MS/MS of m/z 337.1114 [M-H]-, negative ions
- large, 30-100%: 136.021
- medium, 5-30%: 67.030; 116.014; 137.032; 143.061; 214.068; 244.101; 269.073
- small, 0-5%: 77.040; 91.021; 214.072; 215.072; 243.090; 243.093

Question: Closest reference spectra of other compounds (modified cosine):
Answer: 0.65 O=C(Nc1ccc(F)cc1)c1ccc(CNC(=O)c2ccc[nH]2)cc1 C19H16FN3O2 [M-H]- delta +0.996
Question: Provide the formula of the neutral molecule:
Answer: C18H15FN4O2
Question: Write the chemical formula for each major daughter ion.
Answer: 214.068 C13H9FNO-, 136.021 C7H3FNO-, 116.014 C7H2NO-
Question: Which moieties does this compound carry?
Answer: amide; benzene ring; pyrazole; aryl fluoride
Question: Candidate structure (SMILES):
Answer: O=C(Nc1ccc(F)cc1)c1ccc(CNC(=O)c2cc[nH]n2)cc1
Question: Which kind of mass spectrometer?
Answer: Bruker timsTOF Pro 2
Question: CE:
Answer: 60 eV
Question: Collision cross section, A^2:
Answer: 190.5
